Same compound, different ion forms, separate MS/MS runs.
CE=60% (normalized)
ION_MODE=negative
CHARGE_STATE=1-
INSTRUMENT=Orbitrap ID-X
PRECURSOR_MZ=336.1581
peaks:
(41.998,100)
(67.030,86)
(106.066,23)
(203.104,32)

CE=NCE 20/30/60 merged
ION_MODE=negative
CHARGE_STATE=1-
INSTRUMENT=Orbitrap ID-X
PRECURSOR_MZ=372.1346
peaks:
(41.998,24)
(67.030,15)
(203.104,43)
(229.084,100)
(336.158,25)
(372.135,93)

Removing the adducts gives 337.1654 from 336.1581 as [M-H]-, 337.1652 from 372.1346 as [M+Cl]-.
- Neutral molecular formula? C17H19N7O
- Annotated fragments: from the [M-H]- precursor, 106.066 C7H8N-, 67.030 C3H3N2-, 41.998 CNO-
- Please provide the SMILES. Cc1ccc(NC(=O)NCCNc2ccc(-n3cccn3)nn2)cc1
